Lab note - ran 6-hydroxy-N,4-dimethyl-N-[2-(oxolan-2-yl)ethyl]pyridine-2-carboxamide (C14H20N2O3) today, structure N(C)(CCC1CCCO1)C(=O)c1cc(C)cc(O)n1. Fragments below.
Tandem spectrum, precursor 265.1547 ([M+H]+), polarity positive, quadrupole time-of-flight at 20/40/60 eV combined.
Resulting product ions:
80.050;14 = C5H6N+,81.070;12 = C6H9+,108.045;100 = C6H6NO+,136.040;34 = C7H6NO2+,167.082;44 = C8H11N2O2+,179.082;52 = C9H11N2O2+,265.155;67 = C14H21N2O3+
